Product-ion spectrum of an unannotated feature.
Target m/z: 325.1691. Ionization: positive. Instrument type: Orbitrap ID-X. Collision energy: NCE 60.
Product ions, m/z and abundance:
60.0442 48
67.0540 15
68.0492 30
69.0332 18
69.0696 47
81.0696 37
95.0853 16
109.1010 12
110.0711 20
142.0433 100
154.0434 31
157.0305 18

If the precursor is [M+H]+, then M = 325.1691 - 1.0073 = 324.1618 Da.
Even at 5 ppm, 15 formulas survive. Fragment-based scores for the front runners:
C15H24N4O2S -0.5 ppm, 100%
C10H25ClN8S +2.1 ppm, 75%
C12H22F2N4O4 +2.8 ppm, 100%
C12H25FN4O3S -4.1 ppm, 92%
Tied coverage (C15H24N4O2S / C12H22F2N4O4). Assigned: C15H24N4O2S | -0.5 ppm | RDBE 6
Sub-formulas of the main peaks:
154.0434 C6H8N3S+, loss of C9H17NO2
142.0433 C5H8N3S+, loss of C10H17NO2
81.0696 C6H9+, loss of C9H16N4O2S
69.0696 C5H9+, loss of C10H16N4O2S
60.0442 C2H6NO+, loss of C13H19N3OS
Fragment-to-structure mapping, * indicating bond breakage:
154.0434 *C[S+](*)c1n[nH]c(C2CC2)n1
142.0433 *[S+](*)c1n[nH]c(C2CC2)n1
81.0696 *CCC(C)C(*)C
60.0442 *CC(=O)N*
Taken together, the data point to CC1CCCC(NC(=O)C[S+]([O-])c2n[nH]c(C3CC3)n2)C1C (C15H24N4O2S).
